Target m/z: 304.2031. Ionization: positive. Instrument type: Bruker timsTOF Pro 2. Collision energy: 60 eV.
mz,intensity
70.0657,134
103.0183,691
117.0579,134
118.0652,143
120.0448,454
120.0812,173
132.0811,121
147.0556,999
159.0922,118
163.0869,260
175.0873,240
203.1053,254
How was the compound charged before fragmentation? [M+H]+. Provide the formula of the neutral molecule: C17H25N3O2. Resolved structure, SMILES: O1CCCC1CCN1CCN(c2ccc(C(N)=O)cc2)CC1.
